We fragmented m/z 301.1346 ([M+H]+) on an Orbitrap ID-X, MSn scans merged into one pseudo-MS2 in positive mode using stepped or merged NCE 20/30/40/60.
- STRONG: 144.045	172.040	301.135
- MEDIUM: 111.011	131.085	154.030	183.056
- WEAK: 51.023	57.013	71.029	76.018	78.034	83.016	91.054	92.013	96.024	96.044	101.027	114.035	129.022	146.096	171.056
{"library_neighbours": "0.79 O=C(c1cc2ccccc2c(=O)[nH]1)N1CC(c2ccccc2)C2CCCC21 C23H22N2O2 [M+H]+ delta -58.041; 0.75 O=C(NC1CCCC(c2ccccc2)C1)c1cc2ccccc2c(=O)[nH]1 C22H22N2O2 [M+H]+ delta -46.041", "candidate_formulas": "C17H17FN2O2 (-0.3 ppm), C11H23Cl2FN4 (-3.5 ppm), C20H16N2O (+3.5 ppm), C14H18F2N2O3 (-4.1 ppm), C10H14F2N8O (+4.9 ppm); 19 CHNOPSFCl formulas within 5 ppm", "formula": "C17H17FN2O2", "precursor_ion": "C17H18FN2O2+", "fragments": "183.056 C8H8FN2O2+, 131.085 C10H11+, 111.011 C5H2FNO+", "diagnostic_ions": "91.054 = benzyl/tropylium", "groups": "amide; methoxy; benzene ring; pyridine; pyrrolidine; aryl fluoride", "smiles": "COc1cnc(C(=O)N2CCC(c3ccccc3)C2)c(F)c1"}
